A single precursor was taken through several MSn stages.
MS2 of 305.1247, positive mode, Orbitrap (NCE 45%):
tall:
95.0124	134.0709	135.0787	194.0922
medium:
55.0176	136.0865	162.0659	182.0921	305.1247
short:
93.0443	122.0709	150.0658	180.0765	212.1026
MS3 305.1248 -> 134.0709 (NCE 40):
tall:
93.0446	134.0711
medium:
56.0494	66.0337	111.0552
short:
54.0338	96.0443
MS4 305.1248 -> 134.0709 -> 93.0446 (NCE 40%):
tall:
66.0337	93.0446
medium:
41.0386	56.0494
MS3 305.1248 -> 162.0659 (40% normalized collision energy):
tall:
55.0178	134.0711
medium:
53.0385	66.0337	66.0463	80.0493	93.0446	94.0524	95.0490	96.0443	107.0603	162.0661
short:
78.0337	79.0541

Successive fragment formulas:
C14H17N4O4+ -(C7H9NO4)-> C7H8N3+ -(C2H3N)-> C5H5N2+
C14H17N4O4+ -(C6H9NO3)-> C8H8N3O+
ADDUCT: [M+H]+
FORMULA: C14H16N4O4
SMILES: n1nc2n(c1CNC(=O)c1ccco1)CC(C(=O)OC)CC2
